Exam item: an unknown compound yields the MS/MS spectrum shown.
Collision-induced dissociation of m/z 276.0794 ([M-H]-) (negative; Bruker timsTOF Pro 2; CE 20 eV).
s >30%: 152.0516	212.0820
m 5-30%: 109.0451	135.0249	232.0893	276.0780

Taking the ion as [M-H]-, the neutral mass is 276.0794 + 1.0073 = 277.0867 Da.
Formula: C13H12FN3O3, +1.5 ppm, RDBE 9 (one of 33 candidates at 10 ppm).
Proposed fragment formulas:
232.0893 C12H11FN3O-, loss of carbon dioxide (CO2)
212.0820 C12H10N3O-, loss of CHFO2
152.0516 C8H7FNO-, loss of C5H4N2O2
135.0249 C8H4FO-, loss of C5H7N3O2
109.0451 C7H6F-, loss of C6H5N3O3
Candidate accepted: O=C(Cc1cccc(F)c1)Nc1ccn(CC(=O)O)n1, C13H12FN3O3.
